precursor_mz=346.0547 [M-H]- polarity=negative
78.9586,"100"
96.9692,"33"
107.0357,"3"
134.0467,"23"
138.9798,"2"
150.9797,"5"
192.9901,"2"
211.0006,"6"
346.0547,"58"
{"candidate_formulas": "C20H13NO3S (+1.0 ppm), C11H17Cl2F2N3O3 (+1.4 ppm), C10H14N5O7P (-3.2 ppm), C14H14N5O2PS (+4.0 ppm), C13H7F6N5 (+4.1 ppm); 52 CHNOPSFCl formulas within 5 ppm", "formula": "C10H14N5O7P", "class": "Nucleosides, nucleotides, and analogues > Purine nucleotides > Purine ribonucleotides", "smiles": "Nc1ncnc2c1ncn2C1OC(COP(=O)(O)O)C(O)C1O", "name": "5'-adenylic acid", "reported_from": "Homo sapiens, Caenorhabditis elegans, Phaseolus vulgaris, Arabidopsis thaliana", "instrument": "Orbitrap ID-X", "collision_energy": "stepped or merged NCE 20/30/60"}
